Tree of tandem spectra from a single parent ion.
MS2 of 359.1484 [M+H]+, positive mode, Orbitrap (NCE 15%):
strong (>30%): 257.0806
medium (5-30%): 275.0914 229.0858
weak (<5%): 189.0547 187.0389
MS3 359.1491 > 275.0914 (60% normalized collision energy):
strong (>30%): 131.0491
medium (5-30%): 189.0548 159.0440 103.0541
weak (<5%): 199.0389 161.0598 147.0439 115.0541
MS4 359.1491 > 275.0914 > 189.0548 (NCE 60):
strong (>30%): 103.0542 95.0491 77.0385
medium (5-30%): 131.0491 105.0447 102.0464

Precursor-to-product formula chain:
C20H23O6+ -(C5H8O)-> C15H15O5+ -(C4H6O2)-> C11H9O3+
FORMULA: C20H22O6
CLASS: Phenylpropanoids and polyketides / Coumarins and derivatives
SMILES: C=C1COC(c2c(OC)ccc3ccc(=O)oc23)C1OC(=O)CC(C)C
